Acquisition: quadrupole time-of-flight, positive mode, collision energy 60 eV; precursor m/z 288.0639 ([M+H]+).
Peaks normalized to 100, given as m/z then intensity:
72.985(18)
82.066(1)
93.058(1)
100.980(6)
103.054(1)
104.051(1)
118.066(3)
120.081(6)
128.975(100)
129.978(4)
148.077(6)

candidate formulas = C12H14ClNO5 (+2.0 ppm), C9H16F2NO3PS (+3.4 ppm), C10H19ClFNOS2 (-5.0 ppm), C18H9NO3 (-5.6 ppm), C15H10FNO4 (-9.6 ppm); 45 CHNOPSFCl formulas within 10 ppm
formula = C12H14ClNO5
precursor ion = C12H15ClNO5+
fragments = 128.975 C5H2ClO2+; 100.980 C4H2ClO+; 72.985 C3H2Cl+
rdbe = 6
smiles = O(C)CC1(C(=O)O)CCCN1C(=O)c1ccc(Cl)o1
